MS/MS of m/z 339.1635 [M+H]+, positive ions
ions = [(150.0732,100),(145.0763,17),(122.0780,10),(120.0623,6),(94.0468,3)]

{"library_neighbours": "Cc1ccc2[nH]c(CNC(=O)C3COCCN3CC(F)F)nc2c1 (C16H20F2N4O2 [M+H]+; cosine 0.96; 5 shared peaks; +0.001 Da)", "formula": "C16H20F2N4O2", "precursor_ion": "C16H21F2N4O2+", "smiles": "C(NC(=O)C1COCCN1CC(F)F)c1cn2cccc(C)c2n1", "name": "4-(2,2-difluoroethyl)-N-({8-methylimidazo[1,2-a]pyridin-2-yl}methyl)morpholine-3-carboxamide", "instrument": "Bruker timsTOF Pro 2", "collision_energy": "40 eV", "ccs": "175.9"}
